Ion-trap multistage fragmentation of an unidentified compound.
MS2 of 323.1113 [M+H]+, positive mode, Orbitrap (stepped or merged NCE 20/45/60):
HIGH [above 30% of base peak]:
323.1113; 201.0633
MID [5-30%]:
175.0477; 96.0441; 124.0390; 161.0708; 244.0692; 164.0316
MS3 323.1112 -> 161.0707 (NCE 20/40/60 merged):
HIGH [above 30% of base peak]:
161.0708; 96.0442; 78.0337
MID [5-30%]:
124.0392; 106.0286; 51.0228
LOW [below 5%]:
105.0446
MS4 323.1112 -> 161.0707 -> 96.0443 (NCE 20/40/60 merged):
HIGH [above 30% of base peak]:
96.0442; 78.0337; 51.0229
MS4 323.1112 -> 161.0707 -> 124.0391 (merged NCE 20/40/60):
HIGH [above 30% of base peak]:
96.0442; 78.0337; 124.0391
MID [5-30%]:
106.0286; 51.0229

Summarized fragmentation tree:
C15H14F3N4O+ -(C6H5F3N2)-> C9H9N2O+
Question: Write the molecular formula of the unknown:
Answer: C15H13F3N4O
Question: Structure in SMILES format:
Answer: O=C(NC1CN(c2cc(C(F)(F)F)ccn2)C1)c1ccccn1
